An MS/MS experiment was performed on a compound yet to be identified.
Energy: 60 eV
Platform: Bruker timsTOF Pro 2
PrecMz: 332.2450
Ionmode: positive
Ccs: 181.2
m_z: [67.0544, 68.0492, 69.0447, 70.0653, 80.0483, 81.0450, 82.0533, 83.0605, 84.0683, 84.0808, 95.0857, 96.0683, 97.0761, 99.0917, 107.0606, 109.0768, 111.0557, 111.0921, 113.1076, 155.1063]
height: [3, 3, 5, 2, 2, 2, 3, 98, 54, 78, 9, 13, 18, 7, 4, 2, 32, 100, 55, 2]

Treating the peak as [M+H]+ leaves a neutral of 332.2450 - 1.0073 = 331.2377 Da.
Accurate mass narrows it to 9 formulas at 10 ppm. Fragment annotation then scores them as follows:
C18H29N5O +1.5 ppm, 100%
C15H30FN5O2 -1.9 ppm, 99%
C16H34N3O2P -3.4 ppm, 99%
C15H33N5OS -8.6 ppm, 99%
In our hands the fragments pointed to C18H29N5O: +1.5 ppm, RDBE 7.
Major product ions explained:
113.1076 C6H13N2+, loss of C12H17N3O
111.0921 C6H11N2+, loss of C12H19N3O
84.0808 C5H10N+, loss of C13H20N4O
84.0683 C4H8N2+, loss of C14H22N3O
83.0605 C4H7N2+, loss of C14H23N3O
Substructures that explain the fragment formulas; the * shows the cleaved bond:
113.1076 *C1CN(*)CCN1CC
111.0921 *C1CN(*)CCN1CC
83.0605 *c1nccn1C
Taken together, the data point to C(CNC(=O)N1CCN(CC)C(c2nccn2C)C1)C1=CCCC1 (C18H29N5O).
